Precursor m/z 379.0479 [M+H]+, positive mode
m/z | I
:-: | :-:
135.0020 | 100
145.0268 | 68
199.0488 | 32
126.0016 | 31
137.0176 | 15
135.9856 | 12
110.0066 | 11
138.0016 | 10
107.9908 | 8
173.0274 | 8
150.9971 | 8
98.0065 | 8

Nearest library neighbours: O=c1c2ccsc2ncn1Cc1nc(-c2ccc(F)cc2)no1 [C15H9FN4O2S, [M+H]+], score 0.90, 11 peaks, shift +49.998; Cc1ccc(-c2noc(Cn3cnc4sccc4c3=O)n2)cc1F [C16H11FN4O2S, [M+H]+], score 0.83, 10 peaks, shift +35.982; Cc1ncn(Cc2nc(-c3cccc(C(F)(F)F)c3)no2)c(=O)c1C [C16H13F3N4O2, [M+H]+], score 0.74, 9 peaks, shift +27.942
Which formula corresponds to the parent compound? C16H9F3N4O2S
Fragmentation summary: 199.0488 C9H6F3N2+, 145.0268 C7H4F3+, 135.9856 C6H2NOS+
Loss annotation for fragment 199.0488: C7H4N2O2S
Inferred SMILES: O=c1c2ccsc2ncn1Cc1nc(-c2ccc(C(F)(F)F)cc2)no1
Instrument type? Bruker timsTOF Pro 2
Which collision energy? 60 eV
Collision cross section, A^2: 189.3
